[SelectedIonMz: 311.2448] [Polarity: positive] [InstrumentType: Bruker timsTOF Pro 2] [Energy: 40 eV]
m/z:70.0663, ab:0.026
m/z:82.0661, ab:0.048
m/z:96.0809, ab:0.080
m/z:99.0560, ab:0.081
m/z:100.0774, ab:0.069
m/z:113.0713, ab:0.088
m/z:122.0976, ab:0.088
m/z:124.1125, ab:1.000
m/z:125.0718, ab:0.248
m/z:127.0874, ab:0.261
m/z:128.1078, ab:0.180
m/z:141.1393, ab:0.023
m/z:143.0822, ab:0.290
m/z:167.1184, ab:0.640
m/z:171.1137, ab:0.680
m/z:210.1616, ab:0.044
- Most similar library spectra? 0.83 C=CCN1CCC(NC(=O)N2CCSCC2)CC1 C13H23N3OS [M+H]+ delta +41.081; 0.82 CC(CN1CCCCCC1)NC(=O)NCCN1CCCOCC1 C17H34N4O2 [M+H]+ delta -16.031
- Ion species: [M+H]+
- Best-fit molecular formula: C16H30N4O2
- Can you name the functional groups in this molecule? tertiary amine, urea, piperidine
- State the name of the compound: 1-[2-(1,4-oxazepan-4-yl)ethyl]-3-[1-(prop-2-en-1-yl)piperidin-4-yl]urea
- Annotated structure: C=CCN1CCC(NC(=O)NCCN2CCCOCC2)CC1
